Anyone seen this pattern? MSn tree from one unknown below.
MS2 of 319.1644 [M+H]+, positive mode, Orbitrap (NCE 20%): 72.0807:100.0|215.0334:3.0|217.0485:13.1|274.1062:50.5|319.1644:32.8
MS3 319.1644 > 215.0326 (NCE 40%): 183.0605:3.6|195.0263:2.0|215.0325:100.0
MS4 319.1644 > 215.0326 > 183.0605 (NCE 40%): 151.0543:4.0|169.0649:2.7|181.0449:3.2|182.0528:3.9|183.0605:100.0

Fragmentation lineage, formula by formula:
C18H24FN2S+ -(C5H16N2)-> C13H8FS+ -(S)-> C13H8F+
1. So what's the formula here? C18H23FN2S
2. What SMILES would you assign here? c1ccc(Sc2ccccc2F)c(CN(C)CCN(C)C)c1
